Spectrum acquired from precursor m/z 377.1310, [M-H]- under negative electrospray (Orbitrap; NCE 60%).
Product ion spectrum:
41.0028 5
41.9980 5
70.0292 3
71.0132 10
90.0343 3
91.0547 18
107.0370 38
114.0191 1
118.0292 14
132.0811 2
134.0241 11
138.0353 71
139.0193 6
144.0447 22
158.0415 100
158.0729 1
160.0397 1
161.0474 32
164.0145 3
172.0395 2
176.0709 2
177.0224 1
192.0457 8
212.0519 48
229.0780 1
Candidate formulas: C19H20F2N2O4 (-2.2 ppm), C21H24ClFO3 (-4.0 ppm), C13H26Cl2F2N4O2 (-4.8 ppm); 62 CHNOPSFCl formulas within 5 ppm
From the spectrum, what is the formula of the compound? C19H20F2N2O4
Determine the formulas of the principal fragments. 161.0474 C9H7NO2-; 144.0447 C9H6NO-; 134.0241 C7H4NO2-; 118.0292 C7H4NO-; 107.0370 C6H5NO-; 91.0547 C7H7-; 71.0132 C3H3O2-; 41.9980 CNO-
Which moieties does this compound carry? carboxylic acid; amide; secondary amine; benzene ring
Connectivity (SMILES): O=C(CC(NCCc1ccccc1)C(=O)O)Nc1ccc(OC(F)F)cc1
